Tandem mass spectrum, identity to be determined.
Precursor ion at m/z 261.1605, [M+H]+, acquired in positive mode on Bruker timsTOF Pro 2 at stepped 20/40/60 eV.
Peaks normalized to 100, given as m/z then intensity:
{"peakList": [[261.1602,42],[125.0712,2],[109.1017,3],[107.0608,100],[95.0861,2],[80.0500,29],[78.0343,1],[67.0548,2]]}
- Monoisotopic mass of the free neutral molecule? 260.1525
- Calculated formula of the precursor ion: C15H21N2O2+
- Annotated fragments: 107.0608 C6H7N2+, 80.0500 C5H6N+
- The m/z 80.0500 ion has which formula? C5H6N+
- Loss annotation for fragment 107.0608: C9H14O2
- Molecular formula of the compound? C15H20N2O2
- Ring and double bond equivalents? 7
- Which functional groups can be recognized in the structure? amide, alcohol, pyridine
- Output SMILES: O=C(CC1CC2CCC1C2)Nc1ncccc1CO
